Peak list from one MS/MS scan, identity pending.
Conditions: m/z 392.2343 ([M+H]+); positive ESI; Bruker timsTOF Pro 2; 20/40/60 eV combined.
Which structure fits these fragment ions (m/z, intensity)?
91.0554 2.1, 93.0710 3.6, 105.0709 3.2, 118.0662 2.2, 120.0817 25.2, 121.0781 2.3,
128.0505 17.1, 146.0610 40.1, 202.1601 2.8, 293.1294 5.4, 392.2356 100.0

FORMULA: C24H29N3O2
SMILES: c12ccccc1C(C(=O)NCc1ccccc1CN1CCC(C)CC1)CC(=O)N2
